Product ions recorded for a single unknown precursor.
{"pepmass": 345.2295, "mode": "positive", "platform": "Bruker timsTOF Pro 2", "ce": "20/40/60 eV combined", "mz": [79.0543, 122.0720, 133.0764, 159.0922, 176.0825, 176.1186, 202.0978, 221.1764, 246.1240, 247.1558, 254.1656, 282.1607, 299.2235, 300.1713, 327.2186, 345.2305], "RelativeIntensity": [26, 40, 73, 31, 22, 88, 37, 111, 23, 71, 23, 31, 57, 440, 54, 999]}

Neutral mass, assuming [M+H]+: 345.2295 - 1.0073 = 344.2222 Da.
Formula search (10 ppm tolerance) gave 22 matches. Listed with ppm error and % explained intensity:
C12H28N10S +0.9 ppm, 65%
C10H30FN8O2P +2.6 ppm, 83%
C19H28N4O2 +2.9 ppm, 94%
C9H26F2N10O2 +4.1 ppm, 83%
C14H29ClN8 +5.4 ppm, 67%
Fragment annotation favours C19H28N4O2, with a +2.9 ppm error and RDBE of 8.
Product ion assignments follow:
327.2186 C19H27N4O+, loss of water (H2O)
300.1713 C17H22N3O2+, loss of dimethylamine or ethylamine (C2H7N)
299.2235 C18H27N4+, loss of CH2O2
247.1558 C13H19N4O+, loss of C6H10O
221.1764 C12H21N4+, loss of C7H8O2
202.0978 C11H12N3O+, loss of C8H17NO
176.1186 C10H14N3+, loss of C9H15NO2
133.0764 C8H9N2+, loss of C11H20N2O2
122.0720 C6H8N3+, loss of C13H21NO2
Product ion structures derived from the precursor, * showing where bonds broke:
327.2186 *C1CCC(*)C(C(=O)Nc2ccc(N3CCC(N(C)C)CC3)cn2)C1
300.1713 *C1CCN(c2ccc(NC(=O)C3CC4CCC3O4)nc2)CC1
247.1558 *C(=O)Nc1ccc(N2CCC(N(C)C)CC2)cn1
221.1764 *Nc1ccc(N2CCC(N(C)C)CC2)cn1
The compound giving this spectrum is rac-(1R,2S,4S)-N-{5-[4-(dimethylamino)piperidin-1-yl]pyridin-2-yl}-7-oxabicyclo[2.2.1]heptane-2-carboxamide, C19H28N4O2, SMILES CN(C)C1CCN(c2ccc(NC(=O)C3CC4CCC3O4)nc2)CC1.
Stereochemical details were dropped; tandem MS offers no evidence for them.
